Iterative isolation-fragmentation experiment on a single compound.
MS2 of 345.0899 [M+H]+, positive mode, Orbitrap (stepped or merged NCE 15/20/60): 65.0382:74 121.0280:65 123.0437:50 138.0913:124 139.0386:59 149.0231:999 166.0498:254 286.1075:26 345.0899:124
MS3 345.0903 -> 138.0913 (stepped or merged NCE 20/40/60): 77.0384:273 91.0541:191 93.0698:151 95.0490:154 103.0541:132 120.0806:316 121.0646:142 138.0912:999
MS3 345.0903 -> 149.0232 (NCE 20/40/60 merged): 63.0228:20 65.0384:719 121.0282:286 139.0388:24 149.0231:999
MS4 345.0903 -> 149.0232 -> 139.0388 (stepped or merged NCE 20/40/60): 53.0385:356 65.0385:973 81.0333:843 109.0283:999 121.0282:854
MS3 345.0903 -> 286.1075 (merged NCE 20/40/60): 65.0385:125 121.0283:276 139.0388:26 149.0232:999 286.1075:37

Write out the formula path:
C17H17N2O4S+ -(C9H5NO3S)-> C8H12NO+
C17H17N2O4S+ -(C9H12N2OS)-> C8H5O3+
C17H17N2O4S+ -(CHNS)-> C16H16NO4+
{"formula": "C17H16N2O4S", "smiles": "Cc1cc(C)c(O)c(NC(=S)NC(=O)c2ccc3c(c2)OCO3)c1"}
